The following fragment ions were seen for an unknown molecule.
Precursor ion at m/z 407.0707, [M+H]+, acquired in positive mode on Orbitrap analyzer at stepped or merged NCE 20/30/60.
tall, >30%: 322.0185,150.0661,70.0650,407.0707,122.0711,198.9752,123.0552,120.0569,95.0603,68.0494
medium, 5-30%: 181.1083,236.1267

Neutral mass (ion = [M+H]+): 407.0707 - 1.0073 = 406.0634 Da.
The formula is C17H19BrN4O3 (-1.5 ppm, RDBE 10).
With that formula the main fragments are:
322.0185 C13H13BrN3O2+, loss of C4H7NO
198.9752 C8H8BrO+, loss of C9H12N4O2
181.1083 C8H13N4O+, loss of C9H7BrO2
150.0661 C7H8N3O+, loss of C10H12BrNO2
123.0552 C6H7N2O+, loss of C11H13BrN2O2
122.0711 C6H8N3+, loss of C11H12BrNO3
120.0569 C8H8O+, loss of C9H12BrN4O2
70.0650 C4H8N+, loss of C13H12BrN3O3
68.0494 C4H6N+, loss of C13H14BrN3O3
Bond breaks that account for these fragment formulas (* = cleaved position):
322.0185 *Cn1cc(NC(=O)C(C)Oc2ccc(Br)cc2)cn1
198.9752 *C(C)Oc1ccc(Br)cc1
181.1083 *Nc1cnn(CC(=O)NC2CC2)c1
150.0661 *Cn1cc(NC(=O)C(*)C)cn1
Verdict: O=C(Cn1cc(NC(=O)C(C)Oc2ccc(Br)cc2)cn1)NC1CC1 (formula C17H19BrN4O3).
Stereo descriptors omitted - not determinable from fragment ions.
